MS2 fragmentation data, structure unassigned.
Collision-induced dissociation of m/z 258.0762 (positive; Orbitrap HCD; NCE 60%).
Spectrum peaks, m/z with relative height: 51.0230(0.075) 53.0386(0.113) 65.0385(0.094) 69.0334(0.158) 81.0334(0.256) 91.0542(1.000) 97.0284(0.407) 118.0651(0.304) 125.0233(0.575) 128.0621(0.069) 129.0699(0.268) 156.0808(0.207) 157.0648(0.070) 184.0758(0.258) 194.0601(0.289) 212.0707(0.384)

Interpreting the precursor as [M+H]+ gives M = 258.0762 - 1.0073, i.e. 257.0689 Da.
With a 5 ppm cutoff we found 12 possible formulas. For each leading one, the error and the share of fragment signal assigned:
C14H11NO4 +0.5 ppm, 100%
C11H12FNO5 -4.0 ppm, 73%
C8H12N5O3P +4.5 ppm, 85%
Highest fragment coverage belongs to C14H11NO4, which deviates by +0.5 ppm and has RDBE 10.
So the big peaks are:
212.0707 C13H10NO2+, loss of formic acid (or H2O + CO) (CH2O2)
194.0601 C13H8NO+, loss of CH4O3
184.0758 C12H10NO+, loss of C2H2O3
125.0233 C6H5O3+, loss of C8H7NO
118.0651 C8H8N+, loss of C6H4O4
97.0284 C5H5O2+, loss of C9H7NO2
91.0542 C7H7+, loss of C7H5NO4; benzyl/tropylium
Substructures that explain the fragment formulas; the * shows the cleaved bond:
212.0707 *c1occc1CN1C(=O)Cc2ccccc21
125.0233 *Cc1ccoc1C(=O)O
97.0284 *C(=O)c1occc1*
91.0542 *Cc1ccccc1*
Structure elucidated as C1C(=O)N(Cc2ccoc2C(=O)O)c2ccccc21; its formula is C14H11NO4.
